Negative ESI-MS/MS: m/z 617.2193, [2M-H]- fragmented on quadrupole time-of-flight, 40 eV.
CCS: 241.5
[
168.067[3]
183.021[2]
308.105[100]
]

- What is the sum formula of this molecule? C16H20ClNO3
- Which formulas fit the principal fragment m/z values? 308.105 C16H19ClNO3-, 168.067 C8H10NO3-
- Structure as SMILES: Cc1cc(Cl)c(C(=O)NC2CCC(C(=O)O)CC2)cc1C
